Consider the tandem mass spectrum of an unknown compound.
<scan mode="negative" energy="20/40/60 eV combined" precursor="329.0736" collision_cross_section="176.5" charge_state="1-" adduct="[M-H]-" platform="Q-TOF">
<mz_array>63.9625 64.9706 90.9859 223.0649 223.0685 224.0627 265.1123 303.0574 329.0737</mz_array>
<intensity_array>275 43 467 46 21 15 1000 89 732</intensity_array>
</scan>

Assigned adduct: [M-H]-. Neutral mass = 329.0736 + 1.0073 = 330.0809 Da.
Mass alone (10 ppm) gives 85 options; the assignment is C14H19ClN2O3S, error +1.2 ppm, RDBE 6.
Product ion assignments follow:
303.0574 C12H16ClN2O3S-, loss of acetylene (C2H2)
265.1123 C14H18ClN2O-, loss of sulfur dioxide (O2S)
223.0649 C11H12ClN2O-, loss of C3H6O2S
90.9859 C2H3O2S-, loss of C12H15ClN2O
64.9706 HO2S-, loss of C14H17ClN2O
63.9625 O2S-, loss of C14H18ClN2O
Substructure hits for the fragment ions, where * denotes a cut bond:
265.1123 *CCCN(CC*)CC(=O)NCc1ccc(Cl)cc1
The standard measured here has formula C14H19ClN2O3S and structure O=C(CN1CCCS(=O)(=O)CC1)NCc1ccc(Cl)cc1.
